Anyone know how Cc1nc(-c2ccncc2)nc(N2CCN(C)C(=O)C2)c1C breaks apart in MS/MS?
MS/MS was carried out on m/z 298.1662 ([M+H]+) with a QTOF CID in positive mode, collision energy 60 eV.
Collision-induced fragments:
Dominant, above 30% of base peak: [213.114 / 211.098 / 105.045]
Intermediate, 5-30%: [225.113 / 186.103 / 184.087 / 170.072 / 145.076 / 143.061 / 142.053 / 133.077 / 117.056 / 106.066 / 80.050 / 79.042]
